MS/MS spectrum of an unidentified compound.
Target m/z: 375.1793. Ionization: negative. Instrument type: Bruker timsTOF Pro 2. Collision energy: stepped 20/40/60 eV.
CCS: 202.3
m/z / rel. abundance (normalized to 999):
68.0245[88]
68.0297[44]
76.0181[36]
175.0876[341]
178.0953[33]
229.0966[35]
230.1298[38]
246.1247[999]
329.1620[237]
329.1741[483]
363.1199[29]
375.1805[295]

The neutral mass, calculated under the [M+HCOO]- assumption, is 375.1793 - 44.9982 = 330.1811 Da.
Q: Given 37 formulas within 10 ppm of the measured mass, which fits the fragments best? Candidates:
C16H22N6O2 +2.0 ppm, 97%
C11H23ClN10 +4.6 ppm, 94%
C11H20F2N10 -8.9 ppm, 95%
C9H27N6O5P +9.2 ppm, 92%
C14H21F3N6 +9.4 ppm, 95%
Fragment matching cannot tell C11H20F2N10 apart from C16H22N6O2; the correct formula is C16H22N6O2 (+2.0 ppm, RDBE 9).
What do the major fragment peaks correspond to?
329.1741 C16H21N6O2-, loss of formic acid from the adduct (CH2O2)
246.1247 C13H16N3O2-, loss of C4H7N3O2
230.1298 C13H16N3O-, loss of C4H7N3O3
175.0876 C10H11N2O-, loss of C7H12N4O3
76.0181 C5H2N-, loss of C12H21N5O4
68.0245 C2H2N3-, loss of C15H21N3O4
Which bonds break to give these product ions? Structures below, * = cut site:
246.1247 *C1(O)CCCN(c2ccc(C(=O)NCC)cn2)C1
230.1298 *C1(*)CCCN(c2ccc(C(=O)NCC)cn2)C1
175.0876 *c1ccc(N2CCCC(*)(O)C2)nc1
76.0181 *c1ccc(*)nc1
Candidate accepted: CCNC(=O)c1ccc(N2CCCC(O)(Cn3ccnn3)C2)nc1, C16H22N6O2.
No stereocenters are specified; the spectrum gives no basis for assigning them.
